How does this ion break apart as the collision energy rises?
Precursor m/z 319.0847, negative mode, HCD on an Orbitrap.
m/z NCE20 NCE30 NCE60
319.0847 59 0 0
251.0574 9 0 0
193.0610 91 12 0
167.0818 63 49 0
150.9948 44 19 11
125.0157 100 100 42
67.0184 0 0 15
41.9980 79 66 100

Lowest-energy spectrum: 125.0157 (C7H6Cl-) on top. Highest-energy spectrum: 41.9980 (CNO-) on top.
ADDUCT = [M-H]-
FORMULA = C16H17ClN2O3
SMILES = O=C(Cc1ccc(Cl)cc1)NCCCNC(=O)c1ccco1
NAME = N-(3-{[(4-chlorophenyl)acetyl]amino}propyl)furan-2-carboxamide
